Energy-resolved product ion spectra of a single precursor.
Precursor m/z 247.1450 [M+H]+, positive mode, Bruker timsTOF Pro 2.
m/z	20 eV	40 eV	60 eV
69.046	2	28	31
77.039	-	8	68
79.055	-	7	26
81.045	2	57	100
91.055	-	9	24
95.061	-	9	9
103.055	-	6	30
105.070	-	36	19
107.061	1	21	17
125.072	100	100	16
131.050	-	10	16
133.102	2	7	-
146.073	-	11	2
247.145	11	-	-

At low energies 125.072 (C6H9N2O+) dominates the spectrum; 81.045 (C4H5N2+) does so at high energies.
Q: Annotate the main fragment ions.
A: 146.073 C10H10O+; 131.050 C9H7O+; 125.072 C6H9N2O+; 107.061 C6H7N2+; 105.070 C8H9+; 103.055 C8H7+; 91.055 C7H7+; 81.045 C4H5N2+
Q: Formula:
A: C14H18N2O2
Q: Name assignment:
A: 1-(2,5-dimethylphenoxy)-3-(1H-pyrazol-1-yl)propan-2-ol
Q: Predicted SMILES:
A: Cc1ccc(C)c(OCC(O)Cn2cccn2)c1
